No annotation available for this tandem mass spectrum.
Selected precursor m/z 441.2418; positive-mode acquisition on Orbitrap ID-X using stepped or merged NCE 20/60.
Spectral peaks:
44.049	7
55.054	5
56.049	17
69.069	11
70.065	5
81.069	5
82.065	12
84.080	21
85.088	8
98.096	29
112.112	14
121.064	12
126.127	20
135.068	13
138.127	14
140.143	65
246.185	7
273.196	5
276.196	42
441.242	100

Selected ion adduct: [M+H]+. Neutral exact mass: 440.2345. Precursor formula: C22H37N2O5S+. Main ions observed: 276.196 C17H26NO2+, 140.143 C9H18N+, 126.127 C8H16N+, 98.096 C6H12N+, 84.080 C5H10N+. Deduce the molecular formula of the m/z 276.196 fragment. C17H26NO2+. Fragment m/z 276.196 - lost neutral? C5H11NO3S. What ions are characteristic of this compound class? 84.080 = tetrahydropyridinium (piperidine type). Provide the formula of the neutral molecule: C22H36N2O5S. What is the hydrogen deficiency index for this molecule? 6. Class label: Organic acids and derivatives > Carboxylic acids and derivatives > Amino acids, peptides, and analogues. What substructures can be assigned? carboxylic acid, secondary amine, sulfonamide, benzene ring, piperidine. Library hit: tirofiban. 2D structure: c1(OCCCCC2CCNCC2)ccc(CC(NS(=O)(=O)CCCC)C(=O)O)cc1.
